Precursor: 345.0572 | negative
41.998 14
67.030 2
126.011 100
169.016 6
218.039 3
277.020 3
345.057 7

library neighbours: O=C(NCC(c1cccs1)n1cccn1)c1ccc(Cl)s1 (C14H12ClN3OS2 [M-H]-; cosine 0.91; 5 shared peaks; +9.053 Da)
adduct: [M-H]-
formula: C16H15ClN4OS
fragments: 41.998 CNO-
diagnostic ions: 41.998 = cyanate
groups: urea; benzene ring; thiophene; pyrazole; aryl chloride
smiles: O=C(NCC(c1ccsc1)n1cccn1)Nc1ccccc1Cl
instrument: Orbitrap ID-X
collision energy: NCE 15%
